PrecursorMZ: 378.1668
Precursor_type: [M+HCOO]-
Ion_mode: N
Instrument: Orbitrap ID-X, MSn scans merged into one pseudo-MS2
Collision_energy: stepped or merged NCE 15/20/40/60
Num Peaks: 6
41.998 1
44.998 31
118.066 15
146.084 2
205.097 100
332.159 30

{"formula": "C17H23N3O4", "fragments": "332.159 C17H22N3O4-; 205.097 C11H13N2O2-; 118.066 C8H8N-; 44.998 CHO2-", "neutral_losses": "CH2O2 (formic acid from the adduct) to 332.159", "smiles": "COC(=O)N1CCc2ccc(NC(=O)NC3CCOCC3)cc2C1"}
